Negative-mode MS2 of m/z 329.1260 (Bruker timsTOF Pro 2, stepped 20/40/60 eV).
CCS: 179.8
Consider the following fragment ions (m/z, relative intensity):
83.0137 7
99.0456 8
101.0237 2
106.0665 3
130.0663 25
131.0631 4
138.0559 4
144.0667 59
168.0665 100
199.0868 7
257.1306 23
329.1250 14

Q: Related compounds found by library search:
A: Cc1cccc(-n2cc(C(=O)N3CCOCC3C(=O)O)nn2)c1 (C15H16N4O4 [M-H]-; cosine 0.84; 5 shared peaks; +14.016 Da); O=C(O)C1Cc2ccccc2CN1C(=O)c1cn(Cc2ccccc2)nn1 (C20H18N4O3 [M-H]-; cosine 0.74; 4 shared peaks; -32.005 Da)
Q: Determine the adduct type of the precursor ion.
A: [M-H]-
Q: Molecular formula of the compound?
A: C16H18N4O4
Q: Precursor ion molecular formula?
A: C16H17N4O4-
Q: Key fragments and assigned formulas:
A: 144.0667 C6H10NO3-, 138.0559 C7H8NO2-, 99.0456 C5H7O2-, 83.0137 C4H3O2-
Q: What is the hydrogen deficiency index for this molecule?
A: 10
Q: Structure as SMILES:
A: Cc1cccc(-n2cc(C(=O)N3CCOCC3CC(=O)O)nn2)c1
